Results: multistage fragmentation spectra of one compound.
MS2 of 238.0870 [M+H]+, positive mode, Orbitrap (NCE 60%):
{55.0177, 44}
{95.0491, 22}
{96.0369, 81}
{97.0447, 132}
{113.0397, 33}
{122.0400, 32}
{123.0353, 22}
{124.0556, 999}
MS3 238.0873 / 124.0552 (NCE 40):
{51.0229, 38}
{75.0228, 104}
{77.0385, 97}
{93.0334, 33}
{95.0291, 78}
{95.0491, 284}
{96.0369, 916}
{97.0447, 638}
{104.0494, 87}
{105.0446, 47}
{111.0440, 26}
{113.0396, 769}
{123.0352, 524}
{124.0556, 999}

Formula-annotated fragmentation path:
C12H13FNO3+, minus C5H6O3 gives C7H7FN+
Elemental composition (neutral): C12H12FNO3. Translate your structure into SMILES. O=C(O)C1CCC(=O)N(c2cccc(F)c2)C1.
